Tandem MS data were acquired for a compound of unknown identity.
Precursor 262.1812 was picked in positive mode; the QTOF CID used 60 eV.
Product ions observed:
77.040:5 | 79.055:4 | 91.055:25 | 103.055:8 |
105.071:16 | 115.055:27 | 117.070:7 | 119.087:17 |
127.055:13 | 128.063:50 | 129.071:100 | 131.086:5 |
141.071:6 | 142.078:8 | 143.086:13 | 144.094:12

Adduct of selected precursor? [M+H]+
Neutral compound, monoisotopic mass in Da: 261.1729
Elemental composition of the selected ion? C16H24NO2+
Assign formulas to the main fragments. 129.071 C10H9+, 128.063 C10H8+, 119.087 C9H11+, 115.055 C9H7+, 91.055 C7H7+
Peak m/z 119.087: C9H11+
Which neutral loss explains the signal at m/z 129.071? C6H15NO2
Are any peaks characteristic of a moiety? 91.055 = benzyl/tropylium
Formula: C16H23NO2
double_bond_equivalents: 6
Please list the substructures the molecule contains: carboxylic acid, tertiary amine, benzene ring, pyrrolidine
Translate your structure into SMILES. O=C(O)CCCN1CCCC1c1cccc(C)c1C
